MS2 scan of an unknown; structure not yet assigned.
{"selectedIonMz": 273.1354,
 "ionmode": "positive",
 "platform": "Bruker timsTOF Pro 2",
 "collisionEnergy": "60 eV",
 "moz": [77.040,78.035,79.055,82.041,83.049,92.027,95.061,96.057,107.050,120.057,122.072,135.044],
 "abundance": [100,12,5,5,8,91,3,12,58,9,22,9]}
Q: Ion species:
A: [M+H]+
Q: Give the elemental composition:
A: C14H16N4O2
Q: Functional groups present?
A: amide; methoxy; benzene ring
Q: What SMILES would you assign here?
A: COc1cccc(C(=O)NC2CCc3ncnn3C2)c1
Q: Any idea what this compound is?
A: 3-methoxy-N-{5H,6H,7H,8H-[1,2,4]triazolo[1,5-a]pyridin-6-yl}benzamide
